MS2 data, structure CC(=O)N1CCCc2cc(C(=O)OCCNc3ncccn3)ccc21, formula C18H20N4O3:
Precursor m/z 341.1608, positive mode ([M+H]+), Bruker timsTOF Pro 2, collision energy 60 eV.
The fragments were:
79.029:4 80.049:5 81.045:3 95.060:8 96.056:5 104.050:9 105.070:5 117.058:24 122.072:26 127.055:6 131.073:5 132.081:77 160.076:100
Ion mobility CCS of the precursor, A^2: 186.1
